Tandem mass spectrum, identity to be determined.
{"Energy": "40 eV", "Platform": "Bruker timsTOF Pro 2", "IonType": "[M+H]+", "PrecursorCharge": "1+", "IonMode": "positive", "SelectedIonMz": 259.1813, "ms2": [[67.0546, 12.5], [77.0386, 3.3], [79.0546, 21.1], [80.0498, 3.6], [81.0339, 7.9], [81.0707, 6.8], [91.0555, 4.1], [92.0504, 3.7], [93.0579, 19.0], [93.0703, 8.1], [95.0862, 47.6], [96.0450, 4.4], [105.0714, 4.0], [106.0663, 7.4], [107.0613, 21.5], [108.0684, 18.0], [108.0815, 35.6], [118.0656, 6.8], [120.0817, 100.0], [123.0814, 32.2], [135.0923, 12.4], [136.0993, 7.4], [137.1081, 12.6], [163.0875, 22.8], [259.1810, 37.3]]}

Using [M+H]+, the arithmetic 259.1813 - 1.0073 gives 258.1740 Da for M.
We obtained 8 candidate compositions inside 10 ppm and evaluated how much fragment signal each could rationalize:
C13H23FN2O2 -1.3 ppm, 58%
C16H22N2O +3.1 ppm, 97%
C6H20F2N8O +4.7 ppm, 62%
C9H19FN8 +9.1 ppm, 82%
m/z 123.0814 unexplained by C9H19FN8; explained by C16H22N2O as C8H11O+.
C16H22N2O explains the most fragment signal, so it is taken as the formula (+3.1 ppm, 7 rings plus double bonds).
Breaking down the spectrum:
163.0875 C9H11N2O+, loss of C7H12
123.0814 C8H11O+, loss of C8H12N2
120.0817 C8H10N+, loss of C8H13NO
108.0815 C7H10N+, loss of C9H13NO
95.0862 C7H11+, loss of C9H12N2O
With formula C16H22N2O, the structure that explains the spectrum is CCc1cnccc1CNC(=O)C1C2CCCCC21.
Stereochemical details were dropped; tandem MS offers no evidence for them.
